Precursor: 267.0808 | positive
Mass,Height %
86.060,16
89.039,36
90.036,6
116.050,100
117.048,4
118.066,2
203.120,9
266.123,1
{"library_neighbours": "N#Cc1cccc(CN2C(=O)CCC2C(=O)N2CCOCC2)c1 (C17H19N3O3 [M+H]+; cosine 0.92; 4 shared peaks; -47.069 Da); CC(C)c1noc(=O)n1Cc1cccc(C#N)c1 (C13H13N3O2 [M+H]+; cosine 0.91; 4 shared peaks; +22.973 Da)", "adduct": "[M+H]+", "formula": "C12H14N2O3S", "fragments": "116.050 C8H6N+; 89.039 C7H5+; 86.060 C4H8NO+", "name": "2-[(morpholine-4-sulfonyl)methyl]benzonitrile", "smiles": "N#Cc1ccccc1CS(=O)(=O)N1CCOCC1", "instrument": "Bruker timsTOF Pro 2", "collision_energy": "stepped 20/40/60 eV", "ccs": "150.0"}
